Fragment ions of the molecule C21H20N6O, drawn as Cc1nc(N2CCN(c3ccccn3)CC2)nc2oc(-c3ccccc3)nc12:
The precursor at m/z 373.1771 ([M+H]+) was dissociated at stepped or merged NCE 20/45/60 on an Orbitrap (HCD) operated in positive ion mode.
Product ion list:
94.065:2 96.044:5 121.076:52[C7H9N2+] 147.091:3[C9H11N2+] 203.081:3 253.108:38[C14H13N4O+] 373.177:100[C21H21N6O+]
